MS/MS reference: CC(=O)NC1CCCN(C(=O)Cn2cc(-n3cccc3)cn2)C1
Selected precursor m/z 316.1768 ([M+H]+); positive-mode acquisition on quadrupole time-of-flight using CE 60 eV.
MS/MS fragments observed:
abundant (over 30%) | 84.081 [C5H10N+], 92.050 [C6H6N+], 119.061 [C7H7N2+], 146.072 [C8H8N3+]
less abundant (5 to 30%) | 65.039 [C5H5+], 78.034 [C5H4N+], 82.065 [C5H8N+], 91.055, 96.081 [C6H10N+], 106.053 [C6H6N2+], 117.058, 118.054
